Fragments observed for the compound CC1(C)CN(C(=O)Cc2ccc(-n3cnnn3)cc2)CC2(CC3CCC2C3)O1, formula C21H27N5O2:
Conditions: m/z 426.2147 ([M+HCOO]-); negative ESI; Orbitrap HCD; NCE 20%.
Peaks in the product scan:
[44.9977,599] [157.0400,487] [175.0502,87] [352.2027,63]
[380.2090,1000] [C21H26N5O2-]
